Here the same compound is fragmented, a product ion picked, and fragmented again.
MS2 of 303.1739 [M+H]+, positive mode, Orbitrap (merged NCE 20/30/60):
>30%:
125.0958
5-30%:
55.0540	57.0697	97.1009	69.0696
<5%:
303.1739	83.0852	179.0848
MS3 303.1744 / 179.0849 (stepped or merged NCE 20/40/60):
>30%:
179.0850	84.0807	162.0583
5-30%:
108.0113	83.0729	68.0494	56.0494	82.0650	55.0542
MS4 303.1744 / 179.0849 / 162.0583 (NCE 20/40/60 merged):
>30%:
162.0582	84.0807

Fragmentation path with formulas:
C14H27N2O3S+, minus C8H12O gives C6H15N2O2S+, minus H3N gives C6H12NO2S+
Which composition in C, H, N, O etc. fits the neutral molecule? C14H26N2O3S
Q: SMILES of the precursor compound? C1(C(=O)NCC2CCN(S(C)(=O)=O)C2)C(C)(C)C1(C)C
